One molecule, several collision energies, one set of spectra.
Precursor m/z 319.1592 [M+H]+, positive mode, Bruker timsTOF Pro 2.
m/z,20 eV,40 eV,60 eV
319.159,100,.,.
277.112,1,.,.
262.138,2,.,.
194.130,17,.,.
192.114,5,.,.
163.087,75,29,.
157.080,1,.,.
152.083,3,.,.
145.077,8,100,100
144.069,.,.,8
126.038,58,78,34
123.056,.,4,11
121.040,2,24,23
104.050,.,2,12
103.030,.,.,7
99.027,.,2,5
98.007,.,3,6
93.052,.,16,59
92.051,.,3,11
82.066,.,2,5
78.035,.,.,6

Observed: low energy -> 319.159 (C16H23N4OS+) base peak; high energy -> 145.077 (C9H9N2+) base peak.
What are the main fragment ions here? 194.130 C10H16N3O+; 163.087 C9H11N2O+; 145.077 C9H9N2+; 126.038 C6H8NS+; 123.056 C6H7N2O+; 121.040 C6H5N2O+; 104.050 C7H6N+
Which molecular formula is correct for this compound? C16H22N4OS
Output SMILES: C(c1cnc(CC)s1)N(C)C(=O)c1cccnc1NC(C)C
Which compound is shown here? N-[(2-ethyl-1,3-thiazol-5-yl)methyl]-N-methyl-2-[(propan-2-yl)amino]pyridine-3-carboxamide
